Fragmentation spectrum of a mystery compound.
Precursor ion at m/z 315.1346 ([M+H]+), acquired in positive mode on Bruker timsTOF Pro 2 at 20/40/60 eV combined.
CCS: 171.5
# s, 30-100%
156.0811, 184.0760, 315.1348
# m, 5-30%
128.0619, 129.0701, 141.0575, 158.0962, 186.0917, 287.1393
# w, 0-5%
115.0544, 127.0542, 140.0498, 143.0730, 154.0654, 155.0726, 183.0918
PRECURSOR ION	C17H19N2O4+
FORMULA	C17H18N2O4
RDBE	10
SMILES	c1(C)nc2cc(C)ccc2cc1C(=O)N1CCOC(C(=O)O)C1
NAME	4-(2,7-dimethylquinoline-3-carbonyl)morpholine-2-carboxylic acid
